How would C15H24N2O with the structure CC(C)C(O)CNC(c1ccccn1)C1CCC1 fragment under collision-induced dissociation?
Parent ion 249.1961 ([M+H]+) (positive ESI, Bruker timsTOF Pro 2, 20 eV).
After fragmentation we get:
**high (> 30 %)** 146.0971 [C10H12N+] 249.1967 [C15H25N2O+]
**mid (5–30 %)** 118.0654 [C8H8N+] 164.1078 [C10H14NO+]
**low (≤ 5 %)** 117.0572 [C8H7N+]
